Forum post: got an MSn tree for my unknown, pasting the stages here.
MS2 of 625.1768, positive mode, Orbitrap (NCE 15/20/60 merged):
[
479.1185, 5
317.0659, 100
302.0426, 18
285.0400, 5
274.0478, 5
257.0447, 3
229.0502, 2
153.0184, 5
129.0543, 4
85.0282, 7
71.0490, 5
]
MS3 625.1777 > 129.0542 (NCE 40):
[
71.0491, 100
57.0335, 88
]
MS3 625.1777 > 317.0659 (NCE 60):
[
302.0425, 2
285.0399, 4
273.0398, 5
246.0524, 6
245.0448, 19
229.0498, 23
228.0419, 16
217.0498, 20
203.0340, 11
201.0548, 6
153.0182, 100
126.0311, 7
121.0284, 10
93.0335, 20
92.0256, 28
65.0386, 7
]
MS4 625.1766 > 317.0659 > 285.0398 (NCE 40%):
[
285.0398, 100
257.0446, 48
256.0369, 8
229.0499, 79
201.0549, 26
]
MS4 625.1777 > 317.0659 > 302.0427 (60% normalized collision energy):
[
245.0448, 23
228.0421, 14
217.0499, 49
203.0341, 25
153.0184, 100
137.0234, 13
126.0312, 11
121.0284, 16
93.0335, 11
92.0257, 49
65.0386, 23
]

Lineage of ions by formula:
C28H33O16+ -(C22H24O13)-> C6H9O3+
C28H33O16+ -(C12H20O9)-> C16H13O7+ -(CH4O)-> C15H9O6+
C28H33O16+ -(C12H20O9)-> C16H13O7+ -(CH3)-> C15H10O7+
ADDUCT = [M+H]+
FORMULA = C28H32O16
NP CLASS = Shikimates and Phenylpropanoids; Flavonoids
SMILES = COc1cc(-c2oc3cc(O)cc(O)c3c(=O)c2OC2OC(CO)C(O)C(O)C2OC2OC(C)C(O)C(O)C2O)ccc1O
NAME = Isorhamnetin 3-neohesperidoside
REPORTED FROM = Calendula officinalis, Zea mays
